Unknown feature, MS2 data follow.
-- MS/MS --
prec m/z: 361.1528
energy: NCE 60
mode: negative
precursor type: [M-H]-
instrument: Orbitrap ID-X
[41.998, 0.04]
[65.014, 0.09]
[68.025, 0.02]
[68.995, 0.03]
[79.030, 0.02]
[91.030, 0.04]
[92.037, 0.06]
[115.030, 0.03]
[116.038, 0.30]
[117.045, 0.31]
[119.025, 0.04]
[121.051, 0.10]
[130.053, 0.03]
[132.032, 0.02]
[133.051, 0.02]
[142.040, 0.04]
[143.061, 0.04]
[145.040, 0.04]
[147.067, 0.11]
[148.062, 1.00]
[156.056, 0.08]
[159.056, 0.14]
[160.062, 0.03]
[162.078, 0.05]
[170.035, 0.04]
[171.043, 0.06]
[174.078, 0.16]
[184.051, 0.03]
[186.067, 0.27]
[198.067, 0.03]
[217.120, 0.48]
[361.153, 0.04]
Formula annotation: C18H18N8O. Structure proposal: Cn1ncc2c(N3CCN(C(=O)c4ccc5nc[nH]c5c4)CC3)ncnc21.
